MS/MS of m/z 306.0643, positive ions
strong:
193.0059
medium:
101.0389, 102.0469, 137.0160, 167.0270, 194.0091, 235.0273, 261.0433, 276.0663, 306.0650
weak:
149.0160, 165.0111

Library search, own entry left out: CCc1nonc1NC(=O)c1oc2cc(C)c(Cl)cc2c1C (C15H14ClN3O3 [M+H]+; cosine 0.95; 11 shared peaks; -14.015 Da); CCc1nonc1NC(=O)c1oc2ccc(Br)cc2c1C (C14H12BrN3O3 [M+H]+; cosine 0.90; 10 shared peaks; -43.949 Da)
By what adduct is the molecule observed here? [M+H]+
Neutral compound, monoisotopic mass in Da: 305.0567
Which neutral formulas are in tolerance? C14H12ClN3O3 (+1.0 ppm), C9H21Cl2N3S2 (+5.3 ppm), C20H7N3O (-6.2 ppm); 61 CHNOPSFCl formulas within 10 ppm
Formula: C14H12ClN3O3
What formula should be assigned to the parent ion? C14H13ClN3O3+
Assigned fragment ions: 193.0059 C10H6ClO2+, 137.0160 C8H6Cl+, 102.0469 C8H6+
Please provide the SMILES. CCc1nonc1NC(=O)c1oc2ccc(Cl)cc2c1C
What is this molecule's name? 5-chloro-N-(4-ethyl-1,2,5-oxadiazol-3-yl)-3-methyl-1-benzofuran-2-carboxamide
Instrument: Bruker timsTOF Pro 2
Which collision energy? stepped 20/40/60 eV
Collision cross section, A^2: 167.2
